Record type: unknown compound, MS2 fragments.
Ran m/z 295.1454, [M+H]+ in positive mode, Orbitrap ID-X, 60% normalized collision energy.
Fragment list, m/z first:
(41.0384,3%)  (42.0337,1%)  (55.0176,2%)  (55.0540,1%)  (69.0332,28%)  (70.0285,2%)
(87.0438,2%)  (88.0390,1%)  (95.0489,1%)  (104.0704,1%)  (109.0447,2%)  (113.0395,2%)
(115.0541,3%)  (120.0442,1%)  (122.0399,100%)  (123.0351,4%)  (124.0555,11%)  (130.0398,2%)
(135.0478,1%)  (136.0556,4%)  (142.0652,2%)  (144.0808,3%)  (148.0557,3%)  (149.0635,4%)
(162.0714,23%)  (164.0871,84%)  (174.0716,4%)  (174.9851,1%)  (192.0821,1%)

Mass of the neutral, [M+H]+ basis: 295.1454 - 1.0073 = 294.1381 Da
Candidates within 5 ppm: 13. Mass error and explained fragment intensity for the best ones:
C15H19FN2O3 +0.5 ppm, 99%
C8H19FN8OS -1.8 ppm, 20%
C9H20FN6O2P +4.0 ppm, 60%
C18H18N2O2 +4.4 ppm, 17%
Assigned: C15H19FN2O3; ppm error +0.5; rings + double bonds 7.
Given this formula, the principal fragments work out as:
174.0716 C11H9FN+, loss of C4H11NO3
164.0871 C10H11FN+, loss of C5H9NO3
162.0714 C10H9FN+, loss of C5H11NO3
149.0635 C9H8FN+, loss of C6H12NO3
148.0557 C9H7FN+, loss of C6H13NO3
136.0556 C8H7FN+, loss of C7H13NO3
124.0555 C7H7FN+, loss of C8H13NO3
122.0399 C7H5FN+, loss of C8H15NO3
69.0332 C4H5O+, loss of C11H15FN2O2
Interpreted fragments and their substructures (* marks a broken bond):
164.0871 *C1CCN(c2ccccc2F)C1
162.0714 *C1CCN(c2ccccc2F)C1
149.0635 *CCN(C*)c1ccccc1F
148.0557 *CCN(C*)c1ccccc1F
Solution: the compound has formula C15H19FN2O3 and SMILES N(CCC(=O)OC)C(=O)C1CCN(c2ccccc2F)C1.
